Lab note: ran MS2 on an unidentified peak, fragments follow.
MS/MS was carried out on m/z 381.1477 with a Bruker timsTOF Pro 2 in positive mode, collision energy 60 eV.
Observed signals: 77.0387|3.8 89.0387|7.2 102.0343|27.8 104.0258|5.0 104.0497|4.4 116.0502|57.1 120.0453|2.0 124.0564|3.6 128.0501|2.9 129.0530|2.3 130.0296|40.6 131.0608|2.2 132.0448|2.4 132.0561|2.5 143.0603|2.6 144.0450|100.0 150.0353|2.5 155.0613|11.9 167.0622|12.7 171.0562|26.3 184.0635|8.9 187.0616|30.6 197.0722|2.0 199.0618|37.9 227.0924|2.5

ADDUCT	[M+H]+
NEUTRAL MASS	380.1397
PRECURSOR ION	C19H18FN6O2+
FORMULA	C19H17FN6O2
GROUPS	amide; aniline nitrogen; benzene ring; pyrimidine; aryl fluoride
SMILES	CCn1c(=O)c2ccccc2n2c(CNc3ccc(C(N)=O)c(F)c3)nnc12
